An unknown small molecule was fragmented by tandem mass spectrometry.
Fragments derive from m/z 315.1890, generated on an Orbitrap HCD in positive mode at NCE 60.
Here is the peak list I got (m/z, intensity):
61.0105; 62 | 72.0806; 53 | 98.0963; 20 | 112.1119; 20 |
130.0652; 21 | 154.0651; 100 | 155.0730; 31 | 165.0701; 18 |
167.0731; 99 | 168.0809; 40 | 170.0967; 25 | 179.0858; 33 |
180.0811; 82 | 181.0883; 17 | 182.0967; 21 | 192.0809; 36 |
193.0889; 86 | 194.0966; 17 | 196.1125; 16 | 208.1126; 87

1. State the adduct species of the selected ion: [M+H]+
2. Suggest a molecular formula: C19H26N2S
3. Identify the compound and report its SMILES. CCCN1CC(CSC)CC2c3cccc4[nH]cc(c34)CC21
4. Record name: pergolide
